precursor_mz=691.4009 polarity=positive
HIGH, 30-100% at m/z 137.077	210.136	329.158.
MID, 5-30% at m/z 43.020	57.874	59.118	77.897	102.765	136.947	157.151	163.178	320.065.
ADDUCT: [2M+H]+
FORMULA: C18H24FN5O
FRAGMENTS: 137.077 C9H10F+
SMILES: Cc1ccc(C(C)NC(=O)N2CCC(c3nncn3C)CC2)cc1F
INSTRUMENT: Bruker timsTOF Pro 2
COLLISION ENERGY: 60 eV
CCS: 240.6
